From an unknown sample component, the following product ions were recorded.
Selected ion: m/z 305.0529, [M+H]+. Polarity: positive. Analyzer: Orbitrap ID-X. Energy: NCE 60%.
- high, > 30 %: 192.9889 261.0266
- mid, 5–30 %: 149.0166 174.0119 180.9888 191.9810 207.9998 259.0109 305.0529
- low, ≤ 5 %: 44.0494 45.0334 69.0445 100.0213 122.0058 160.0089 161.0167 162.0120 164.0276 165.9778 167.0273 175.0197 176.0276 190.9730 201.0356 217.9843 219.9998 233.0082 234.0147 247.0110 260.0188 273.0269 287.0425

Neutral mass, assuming [M+H]+: 305.0529 - 1.0073 = 304.0456 Da.
Within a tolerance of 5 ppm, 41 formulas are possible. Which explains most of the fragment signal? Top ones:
C9H9FN4O7 +0.3 ppm, 78%
C8H15F2N2O4PS -0.6 ppm, 82%
C7H11F3N4O4S +1.0 ppm, 88%
C13H12N4OS2 +1.2 ppm, 97%
C6H9F4N6O2P -1.5 ppm, 77%
Fragments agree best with C13H12N4OS2, which has 10 rings plus double bonds and a +1.2 ppm error.
So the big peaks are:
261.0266 C11H9N4S2+, loss of C2H4O
259.0109 C11H7N4S2+, loss of C2H6O
217.9843 C9H4N3S2+, loss of morpholine (C4H9NO)
149.0166 C7H5N2S+, loss of C6H8N2OS
45.0334 C2H5O+, loss of C11H8N4S2
Pretty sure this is c1cc2nsnc2cc1-c1csc(N2CCOCC2)n1 - formula checks out as C13H12N4OS2.
